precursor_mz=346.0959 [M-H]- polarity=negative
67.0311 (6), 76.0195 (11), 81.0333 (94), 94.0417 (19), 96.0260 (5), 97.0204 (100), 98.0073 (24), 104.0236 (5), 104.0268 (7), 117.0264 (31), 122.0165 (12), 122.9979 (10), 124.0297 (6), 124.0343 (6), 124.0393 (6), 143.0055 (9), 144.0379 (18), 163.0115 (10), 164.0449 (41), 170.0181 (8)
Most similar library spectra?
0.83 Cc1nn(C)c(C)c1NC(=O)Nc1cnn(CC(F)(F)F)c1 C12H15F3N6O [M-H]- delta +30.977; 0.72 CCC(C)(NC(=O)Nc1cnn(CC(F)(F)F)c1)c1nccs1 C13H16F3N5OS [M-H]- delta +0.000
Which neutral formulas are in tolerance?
C13H16F3N5OS (+1.2 ppm), C12H15F2N5O5 (-2.7 ppm), C15H23ClNO4P (-6.2 ppm), C15H14F5N3O (-7.3 ppm); 79 CHNOPSFCl formulas within 10 ppm
Proposed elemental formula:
C13H16F3N5OS
Formula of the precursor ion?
C13H15F3N5OS-
What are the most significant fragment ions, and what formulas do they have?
170.0181 C6H2F2N3O-, 164.0449 C5H5F3N3-, 144.0379 C5H4F2N3-, 122.0165 C5HFN3-, 98.0073 C4H4NS-
Please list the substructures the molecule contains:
urea; pyrazole; thiazole; trifluoromethyl
Elucidated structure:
Cc1cnc(C(C)(C)NC(=O)Nc2cnn(CC(F)(F)F)c2)s1
Instrument:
Bruker timsTOF Pro 2
Collision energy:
40 eV
CCS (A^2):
182.1
